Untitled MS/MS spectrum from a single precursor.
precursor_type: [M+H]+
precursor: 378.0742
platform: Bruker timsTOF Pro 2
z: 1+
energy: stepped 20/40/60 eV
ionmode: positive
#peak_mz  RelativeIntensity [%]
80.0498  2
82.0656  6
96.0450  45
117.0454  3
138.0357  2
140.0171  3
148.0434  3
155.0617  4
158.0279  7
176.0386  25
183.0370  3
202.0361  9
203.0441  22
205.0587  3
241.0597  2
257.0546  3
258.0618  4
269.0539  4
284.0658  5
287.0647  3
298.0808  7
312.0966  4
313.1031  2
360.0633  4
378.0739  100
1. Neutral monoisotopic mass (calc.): 377.0657
2. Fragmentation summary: 360.0633 C14H13F3N3O3S+; 298.0808 C13H11F3N3O2+; 82.0656 C5H8N+
3. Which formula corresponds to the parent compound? C14H14F3N3O4S
4. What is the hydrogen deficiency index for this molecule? 8
5. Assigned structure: O=S1(=O)CCNCC1Cc1nc(-c2ccccc2OC(F)(F)F)no1
